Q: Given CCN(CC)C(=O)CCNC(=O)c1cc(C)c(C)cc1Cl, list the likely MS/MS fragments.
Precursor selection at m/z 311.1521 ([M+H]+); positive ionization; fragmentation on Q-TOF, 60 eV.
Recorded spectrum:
74.0968 4 C4H12N+
77.0389 56 C6H5+
100.0756 3 C5H10NO+
102.0467 8 C8H6+
103.0547 100 C8H7+
139.0314 75 C8H8Cl+
167.0265 91 C9H8ClO+
CCS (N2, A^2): 177.1
